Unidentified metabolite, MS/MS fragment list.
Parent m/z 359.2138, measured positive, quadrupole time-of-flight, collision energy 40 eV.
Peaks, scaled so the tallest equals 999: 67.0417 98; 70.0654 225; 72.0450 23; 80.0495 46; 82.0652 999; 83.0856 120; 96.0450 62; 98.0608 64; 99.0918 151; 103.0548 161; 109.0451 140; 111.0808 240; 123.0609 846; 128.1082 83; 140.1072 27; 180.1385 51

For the [M+H]+ case the neutral comes to 359.2138 - 1.0073 = 358.2065 Da.
Accurate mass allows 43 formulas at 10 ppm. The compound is C21H27FN2O2 (+2.4 ppm, 9 rings plus double bonds).
What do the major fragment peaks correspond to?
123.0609 C8H8F+, loss of C13H20N2O2
111.0808 C7H11O+, loss of C14H17FN2O
99.0918 C5H11N2+, loss of C16H17FO2
82.0652 C5H8N+, loss of C16H20FNO2
70.0654 C4H8N+, loss of C17H20FNO2; pyrrolinium (proline/pyrrolidine immonium)
Bond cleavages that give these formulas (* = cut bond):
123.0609 *CCc1ccccc1F
111.0808 *C(=O)C1CC1CCC
99.0918 *NC1C2CN(*)CC21
82.0652 *C1C2CN(*)CC12
Conclusion: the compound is CCCC1CC1C(=O)N1CC2C(C1)C2NC(=O)CCc1ccccc1F, formula C21H27FN2O2.
